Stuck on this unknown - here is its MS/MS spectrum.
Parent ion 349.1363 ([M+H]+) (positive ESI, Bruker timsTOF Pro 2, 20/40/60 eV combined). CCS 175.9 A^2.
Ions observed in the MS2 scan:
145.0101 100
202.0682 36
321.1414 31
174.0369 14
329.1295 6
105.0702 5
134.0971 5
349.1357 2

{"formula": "C18H18F2N2O3", "smiles": "C1(=O)NCCCN(C(=O)c2ccc(C(F)F)o2)C1Cc1ccccc1"}
